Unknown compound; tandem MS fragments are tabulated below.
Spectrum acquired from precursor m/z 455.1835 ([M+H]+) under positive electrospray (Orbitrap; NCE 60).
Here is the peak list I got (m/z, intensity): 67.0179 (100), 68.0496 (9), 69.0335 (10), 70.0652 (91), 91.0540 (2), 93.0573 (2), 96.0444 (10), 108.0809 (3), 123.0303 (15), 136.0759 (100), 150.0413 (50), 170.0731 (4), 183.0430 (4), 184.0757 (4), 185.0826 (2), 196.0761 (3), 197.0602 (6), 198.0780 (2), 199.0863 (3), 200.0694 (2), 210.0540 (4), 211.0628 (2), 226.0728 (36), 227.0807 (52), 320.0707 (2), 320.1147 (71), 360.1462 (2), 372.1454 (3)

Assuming [M+H]+, what neutral mass results? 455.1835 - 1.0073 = 454.1762 Da.
We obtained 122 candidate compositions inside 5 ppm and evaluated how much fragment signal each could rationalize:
C20H25F3N6OS -0.1 ppm, 100%
C22H31FN2O3S2 +0.5 ppm, 100%
C13H25F2N10O4P -0.8 ppm, 100%
C25H22N6O3 +1.9 ppm, 100%
Equal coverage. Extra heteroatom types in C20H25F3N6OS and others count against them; C25H22N6O3 stands (+1.9 ppm, RDBE 18).
Top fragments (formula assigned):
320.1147 C17H14N5O2+, loss of C8H9NO
226.0728 C11H8N5O+, loss of C14H15NO2
150.0413 C5H4N5O+, loss of C20H19NO2
136.0759 C8H10NO+, loss of C17H13N5O2
96.0444 C5H6NO+, loss of C20H17N5O2
70.0652 C4H8N+, loss of C21H15N5O3; pyrrolinium (proline/pyrrolidine immonium)
69.0335 C4H5O+, loss of C21H18N6O2
68.0496 C4H6N+, loss of C21H17N5O3
67.0179 C4H3O+, loss of C21H20N6O2
Substructures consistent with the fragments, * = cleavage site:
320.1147 *n1c(=O)n(-c2ccc(Oc3ccccc3)cc2)c2c(N)ncnc21
226.0728 *c1ccc(-n2c(=O)n(*)c3ncnc(N)c32)cc1
150.0413 *n1c(=O)n(*)c2c(N)ncnc21
136.0759 *C1CCN(C(=O)C#CC)C1
The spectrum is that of Tirabrutinib, C25H22N6O3, SMILES CC#CC(=O)N1CCC(n2c(=O)n(-c3ccc(Oc4ccccc4)cc3)c3c(N)ncnc32)C1.
